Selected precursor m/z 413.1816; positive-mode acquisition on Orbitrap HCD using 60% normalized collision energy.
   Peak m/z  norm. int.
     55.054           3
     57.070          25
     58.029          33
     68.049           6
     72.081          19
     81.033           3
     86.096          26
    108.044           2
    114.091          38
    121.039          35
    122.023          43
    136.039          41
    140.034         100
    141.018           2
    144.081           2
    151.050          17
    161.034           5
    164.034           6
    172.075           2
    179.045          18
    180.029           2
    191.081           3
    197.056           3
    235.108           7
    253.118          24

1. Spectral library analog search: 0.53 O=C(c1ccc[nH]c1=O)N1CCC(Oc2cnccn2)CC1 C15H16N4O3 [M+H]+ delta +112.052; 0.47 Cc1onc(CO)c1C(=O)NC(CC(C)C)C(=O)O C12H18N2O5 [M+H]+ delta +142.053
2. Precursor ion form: [M+H]+
3. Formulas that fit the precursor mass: C19H26F2N4O2S (-0.3 ppm), C21H24N4O5 (-0.8 ppm), C14H29F4N2O5P (-1.7 ppm), C23H31Cl2FO (+1.8 ppm), C20H28O9 (+2.4 ppm); 65 CHNOPSFCl formulas within 5 ppm
4. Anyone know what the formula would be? C21H24N4O5
5. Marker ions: 57.070 = butyl cation
6. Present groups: amide, methoxy, benzene ring, pyridine
7. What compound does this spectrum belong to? N-(BUTAN-2-YL)-2-{3-[3-(3,4-DIMETHOXYPHENYL)-1,2,4-OXADIAZOL-5-YL]-2-OXO-1,2-DIHYDROPYRIDIN-1-YL}ACETAMIDE
8. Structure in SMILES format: CCC(C)NC(=O)Cn1cccc(-c2nc(-c3ccc(OC)c(OC)c3)no2)c1=O
